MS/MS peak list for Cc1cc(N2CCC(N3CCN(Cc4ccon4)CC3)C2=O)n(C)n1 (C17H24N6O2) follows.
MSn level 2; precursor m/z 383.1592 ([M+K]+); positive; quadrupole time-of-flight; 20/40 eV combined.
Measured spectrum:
> 276.183(1.00) = C14H22N5O+
> 302.146(0.17) = C14H18N6O2+
> 302.133(0.12)
> 114.056(0.11)
> 248.189(0.11) = C13H22N5+
> 185.177(0.08)
CCS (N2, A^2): 190.8
